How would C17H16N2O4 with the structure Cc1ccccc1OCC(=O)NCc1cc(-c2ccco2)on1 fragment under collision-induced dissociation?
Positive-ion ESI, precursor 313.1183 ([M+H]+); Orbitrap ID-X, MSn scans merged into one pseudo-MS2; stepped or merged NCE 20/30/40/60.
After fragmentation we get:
121.0647 (999)  91.0541 (865)  42.0337 (698)  65.0385 (500)  177.0660 (372)  178.0863 (265)  149.0597 (241)  77.0385 (230)  313.1183 (228)  93.0697 (186)  109.0646 (177)  51.0229 (174)
